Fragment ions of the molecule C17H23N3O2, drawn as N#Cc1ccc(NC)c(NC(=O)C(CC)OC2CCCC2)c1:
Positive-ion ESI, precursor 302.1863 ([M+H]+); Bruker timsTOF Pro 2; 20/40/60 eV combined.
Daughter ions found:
| # | ProductMz | int % |
| ---: | ---: | ---: |
| 1 | 94.0657 | 3.4 |
| 2 | 106.0530 | 2.4 |
| 3 | 131.0614 | 4.6 |
| 4 | 133.0643 | 47.7 |
| 5 | 148.0880 | 100.0 |
| 6 | 158.0723 | 7.5 |
| 7 | 174.0673 | 2.5 |
| 8 | 188.1193 | 10.8 |
| 9 | 198.1036 | 3.8 |
| 10 | 234.1243 | 65.5 |
| 11 | 302.1866 | 2.4 |
Ion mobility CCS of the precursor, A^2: 179.8
